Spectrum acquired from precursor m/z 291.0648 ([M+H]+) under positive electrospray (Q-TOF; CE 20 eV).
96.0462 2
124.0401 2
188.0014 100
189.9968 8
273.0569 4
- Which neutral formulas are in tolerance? C10H14N2O6S (+0.9 ppm), C12H15ClO6 (+6.2 ppm), C16H7FN4O (-9.9 ppm); 61 CHNOPSFCl formulas within 10 ppm
- Formula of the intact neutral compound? C10H14N2O6S
- Annotate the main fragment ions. 188.0014 C6H6NO4S+
- Predicted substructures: carboxylic acid, amide, sulfonamide, furan
- Identify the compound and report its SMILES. CNS(=O)(=O)c1ccc(C(=O)NCCCC(=O)O)o1
